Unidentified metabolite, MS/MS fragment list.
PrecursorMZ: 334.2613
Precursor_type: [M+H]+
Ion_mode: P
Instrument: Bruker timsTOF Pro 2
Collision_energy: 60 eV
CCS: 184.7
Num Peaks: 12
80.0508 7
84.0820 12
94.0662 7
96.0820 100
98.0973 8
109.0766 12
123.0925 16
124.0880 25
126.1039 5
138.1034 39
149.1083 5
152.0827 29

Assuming [M+H]+, subtracting the adduct gives 334.2613 - 1.0073 = 333.2540 Da for the neutral.
7 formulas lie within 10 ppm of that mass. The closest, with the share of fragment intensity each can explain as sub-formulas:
C15H32FN5O2 +0.1 ppm, 5%
C16H36N3O2P -1.5 ppm, 5%
C18H31N5O +3.5 ppm, 50%
C18H39NS2 +4.9 ppm, 3%
C17H35NO5 +7.5 ppm, 3%
C18H31N5O accounts for the largest share of fragment intensity and is selected (+3.5 ppm, RDBE 6).
Key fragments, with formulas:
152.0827 C7H10N3O+, loss of C11H22N2
138.1034 C7H12N3+, loss of C11H20N2O
124.0880 C6H10N3+, loss of C12H22N2O
123.0925 C7H11N2+, loss of C11H21N3O
96.0820 C6H10N+, loss of C12H22N4O
Q: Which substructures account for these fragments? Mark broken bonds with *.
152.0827 *C(=O)Nc1c(C)nn(C)c1C
124.0880 *Nc1c(C)nn(C)c1C
96.0820 *CN1CCCCC1
Spectrum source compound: Cc1nn(C)c(C)c1NC(=O)CN1CCCC1CN1CCCCC1, C18H31N5O.
